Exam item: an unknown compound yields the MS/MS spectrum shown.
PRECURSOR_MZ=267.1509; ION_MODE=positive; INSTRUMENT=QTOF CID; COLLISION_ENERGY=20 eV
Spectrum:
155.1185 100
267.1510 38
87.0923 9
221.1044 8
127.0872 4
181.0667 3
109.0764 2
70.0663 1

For [M+H]+ the neutral molecule weighs 267.1509 - 1.0073 = 266.1436.
Of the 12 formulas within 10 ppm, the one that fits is C14H19FN2O2 (+2.1 ppm, RDBE 6).
The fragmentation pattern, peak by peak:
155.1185 C8H15N2O+, loss of C6H5FO
127.0872 C6H11N2O+, loss of C8H9FO
87.0923 C4H11N2+, loss of C10H9FO2
Assign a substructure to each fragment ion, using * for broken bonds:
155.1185 *CCCC(=O)N1CCC(N)C1
127.0872 *CC(=O)N1CCC(N)C1
87.0923 *N1CCC(N)C1
The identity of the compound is c1cc(F)ccc1OCCCC(=O)N1CCC(N)C1, formula C14H19FN2O2.
Remember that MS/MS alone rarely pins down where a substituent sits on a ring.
